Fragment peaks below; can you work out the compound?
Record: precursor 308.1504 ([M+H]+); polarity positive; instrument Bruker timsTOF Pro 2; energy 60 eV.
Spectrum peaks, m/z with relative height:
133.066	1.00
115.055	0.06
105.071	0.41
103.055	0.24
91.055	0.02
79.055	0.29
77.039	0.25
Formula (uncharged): C17H17N5O. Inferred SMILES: n1cnc(NCc2ccc3c(c2)CCO3)c2ncn(C3CC3)c12.
